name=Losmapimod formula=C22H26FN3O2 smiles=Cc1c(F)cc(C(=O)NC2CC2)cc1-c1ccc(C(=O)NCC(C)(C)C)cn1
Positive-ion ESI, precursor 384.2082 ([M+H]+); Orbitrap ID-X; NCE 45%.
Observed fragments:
185.0640 <2> C12H8FN+; 186.0713 <4> C12H9FN+; 214.0665 <8> C13H9FNO+; 229.0774 <3> C13H10FN2O+; 299.1556 <49> C18H20FN2O+
327.1503 <100> C19H20FN2O2+
